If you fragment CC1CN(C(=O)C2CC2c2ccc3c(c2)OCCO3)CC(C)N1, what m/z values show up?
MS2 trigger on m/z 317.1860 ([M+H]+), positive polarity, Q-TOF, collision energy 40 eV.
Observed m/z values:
- Major, >30%: 131.050 [C9H7O+], 175.076 [C11H11O2+], 185.061 [C12H9O2+], 203.071 [C12H11O3+]
- Moderate, 5-30%: 103.055 [C8H7+], 115.124 [C6H15N2+], 119.050 [C8H7O+], 147.045 [C9H7O2+], 159.045 [C10H7O2+], 160.052 [C10H8O2+]
- Minor, <5%: 175.040 [C10H7O3+], 213.067
